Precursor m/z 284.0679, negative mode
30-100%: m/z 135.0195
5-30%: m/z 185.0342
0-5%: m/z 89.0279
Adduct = [M-H]-
Formula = C14H11N3O4
Smiles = Cn1c(=O)oc2c(C(=O)Nc3ccncc3O)cccc21
Instrument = Bruker timsTOF Pro 2
Collision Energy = 60 eV
Ccs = 164.2
